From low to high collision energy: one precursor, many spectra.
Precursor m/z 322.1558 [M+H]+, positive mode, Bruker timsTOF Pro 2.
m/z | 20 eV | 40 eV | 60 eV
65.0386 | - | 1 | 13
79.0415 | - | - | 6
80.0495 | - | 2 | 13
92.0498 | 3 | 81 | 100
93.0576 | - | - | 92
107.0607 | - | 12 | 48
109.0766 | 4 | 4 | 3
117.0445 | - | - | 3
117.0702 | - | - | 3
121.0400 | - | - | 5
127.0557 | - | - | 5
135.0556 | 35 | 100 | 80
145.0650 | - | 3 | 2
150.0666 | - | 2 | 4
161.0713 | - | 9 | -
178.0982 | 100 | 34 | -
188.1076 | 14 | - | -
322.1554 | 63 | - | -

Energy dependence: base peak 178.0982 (C9H12N3O+) at low CE -> 92.0498 (C6H6N+) at high CE.
Which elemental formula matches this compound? C19H19N3O2
Structure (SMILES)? O=C(NCCOc1ccc2ccccc2c1)NCc1cccnc1
